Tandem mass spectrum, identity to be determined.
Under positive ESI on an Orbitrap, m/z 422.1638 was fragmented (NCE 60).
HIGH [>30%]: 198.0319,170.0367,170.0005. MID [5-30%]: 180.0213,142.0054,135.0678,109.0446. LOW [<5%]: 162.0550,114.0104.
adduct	[M+H]+
precursor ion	C21H26ClFN3O3+
formula	C21H25ClFN3O3
rdbe	10
smiles	CCOc1cc(N)c(Cl)cc1C(=O)NCC1CN(Cc2ccc(F)cc2)CCO1
name	Mosapride
